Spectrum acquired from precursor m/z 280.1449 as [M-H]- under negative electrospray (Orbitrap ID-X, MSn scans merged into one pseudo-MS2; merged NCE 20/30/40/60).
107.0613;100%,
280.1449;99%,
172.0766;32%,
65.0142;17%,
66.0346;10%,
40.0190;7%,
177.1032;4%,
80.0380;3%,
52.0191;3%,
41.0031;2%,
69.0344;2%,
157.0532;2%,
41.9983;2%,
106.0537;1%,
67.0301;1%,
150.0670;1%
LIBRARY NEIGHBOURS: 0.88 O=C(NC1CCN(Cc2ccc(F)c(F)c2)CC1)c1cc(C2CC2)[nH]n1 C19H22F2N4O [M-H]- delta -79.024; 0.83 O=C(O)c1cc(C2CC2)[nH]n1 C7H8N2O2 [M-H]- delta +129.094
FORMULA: C17H19N3O
SMILES: O=C(NC(c1ccccc1)C1CC1)c1cc(C2CC2)[nH]n1
